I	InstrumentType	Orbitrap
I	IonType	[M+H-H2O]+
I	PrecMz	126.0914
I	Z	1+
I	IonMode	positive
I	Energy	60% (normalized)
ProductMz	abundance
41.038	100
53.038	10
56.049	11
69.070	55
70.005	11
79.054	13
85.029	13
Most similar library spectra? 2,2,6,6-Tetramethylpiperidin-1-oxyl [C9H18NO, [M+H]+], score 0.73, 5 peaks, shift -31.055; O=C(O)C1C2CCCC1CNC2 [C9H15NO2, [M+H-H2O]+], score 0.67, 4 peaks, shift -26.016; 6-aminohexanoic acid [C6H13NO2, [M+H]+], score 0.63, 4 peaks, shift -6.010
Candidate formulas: C7H13NO2 (+0.4 ppm)
Formula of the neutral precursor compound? C7H13NO2
What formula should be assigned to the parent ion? C7H12NO+
What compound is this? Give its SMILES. NCC1(C(=O)O)CCCC1
